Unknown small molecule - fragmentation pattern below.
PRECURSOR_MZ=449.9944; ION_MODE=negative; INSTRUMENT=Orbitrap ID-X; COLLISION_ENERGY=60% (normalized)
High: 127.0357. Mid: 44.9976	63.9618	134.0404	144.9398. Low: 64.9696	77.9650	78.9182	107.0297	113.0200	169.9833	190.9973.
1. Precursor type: [M+HCOO]-
2. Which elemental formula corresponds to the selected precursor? C15H15BrF2N3O4S-
3. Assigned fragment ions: 63.9618 O2S-
4. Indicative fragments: 78.9182 = bromide
5. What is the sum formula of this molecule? C14H14BrF2N3O2S
6. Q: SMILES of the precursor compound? O=S(=O)(Cc1cc(F)ccc1F)N1CC(Cn2cc(Br)cn2)C1
